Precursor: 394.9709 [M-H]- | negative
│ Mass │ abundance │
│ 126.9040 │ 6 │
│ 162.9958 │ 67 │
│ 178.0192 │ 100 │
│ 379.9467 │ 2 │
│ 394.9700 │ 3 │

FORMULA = C15H13IN2OS
PRECURSOR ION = C15H12IN2OS-
FRAGMENTS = 178.0192 C8H6N2OS-, 162.9958 C7H3N2OS-, 126.9040 I-
DIAGNOSTIC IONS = 126.9040 = iodide
SMILES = COc1ccc2nc(SCc3cccc(I)c3)[nH]c2c1
NAME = 2-{[(3-IODOPHENYL)METHYL]SULFANYL}-5-METHOXY-1H-1,3-BENZODIAZOLE
INSTRUMENT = Orbitrap ID-X
COLLISION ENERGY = NCE 30%
